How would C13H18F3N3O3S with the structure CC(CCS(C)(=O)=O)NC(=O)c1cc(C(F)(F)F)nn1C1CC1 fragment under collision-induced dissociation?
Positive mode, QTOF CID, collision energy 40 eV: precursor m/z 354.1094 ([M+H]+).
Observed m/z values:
81.001 90 CH5O2S+
128.032 4
135.044 5
147.017 11 C5H2F3N2+
149.033 7 C5H4F3N2+
155.042 14 C7H5F2N2+
157.057 5 C7H7F2N2+
162.028 12 C5H3F3N3+
163.012 85 C5H2F3N2O+
175.048 30 C7H6F3N2+
177.027 12 C6H4F3N2O+
183.037 8 C8H5F2N2O+
203.043 100 C8H6F3N2O+
206.054 20 C7H7F3N3O+
220.069 4 C11H8F2N3+
234.085 6 C9H11F3N3O+
CCS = 174.2
